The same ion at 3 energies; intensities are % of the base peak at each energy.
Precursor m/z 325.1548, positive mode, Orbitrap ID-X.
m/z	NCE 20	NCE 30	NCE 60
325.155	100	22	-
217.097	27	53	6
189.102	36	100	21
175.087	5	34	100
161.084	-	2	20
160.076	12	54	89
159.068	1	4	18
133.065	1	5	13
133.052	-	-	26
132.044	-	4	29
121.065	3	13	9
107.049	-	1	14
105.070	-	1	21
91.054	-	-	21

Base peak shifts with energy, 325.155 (C19H21N2O3+) first, then 175.087 (C10H11N2O+) at the top of the ramp.
1. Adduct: [M+H]+
2. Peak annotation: 217.097 C12H13N2O2+; 189.102 C11H13N2O+; 175.087 C10H11N2O+; 161.084 C10H11NO+; 160.076 C10H10NO+; 159.068 C10H9NO+; 133.065 C9H9O+; 133.052 C8H7NO+
3. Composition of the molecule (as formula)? C19H20N2O3
4. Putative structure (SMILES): Cc1ccc(OCC(=O)NN=C2CCOc3c(C)cccc32)cc1
